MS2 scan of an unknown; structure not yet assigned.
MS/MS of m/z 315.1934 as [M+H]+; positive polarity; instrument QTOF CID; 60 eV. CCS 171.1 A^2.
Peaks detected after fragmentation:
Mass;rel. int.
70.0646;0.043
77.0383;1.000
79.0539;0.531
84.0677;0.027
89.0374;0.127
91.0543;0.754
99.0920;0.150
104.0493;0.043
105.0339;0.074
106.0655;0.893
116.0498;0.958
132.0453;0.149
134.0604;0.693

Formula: C16H22N6O
Smiles: CNc1ccccc1C(=O)N1CCN(Cc2n[nH]c(C)n2)CC1
